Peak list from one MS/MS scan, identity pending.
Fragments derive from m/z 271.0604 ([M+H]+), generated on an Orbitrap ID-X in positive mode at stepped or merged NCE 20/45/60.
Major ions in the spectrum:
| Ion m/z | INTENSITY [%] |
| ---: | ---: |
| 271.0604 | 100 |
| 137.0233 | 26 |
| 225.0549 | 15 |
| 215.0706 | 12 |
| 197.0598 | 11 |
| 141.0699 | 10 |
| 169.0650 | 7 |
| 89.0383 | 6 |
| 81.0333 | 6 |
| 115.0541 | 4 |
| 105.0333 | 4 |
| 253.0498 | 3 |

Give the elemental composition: C15H10O5
What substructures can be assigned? phenol, benzene ring
Annotated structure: o1c(-c2ccc(O)c(O)c2)cc(=O)c2ccc(O)cc12
What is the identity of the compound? 7,3',4'-Trihydroxyflavone
Source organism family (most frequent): Fabaceae
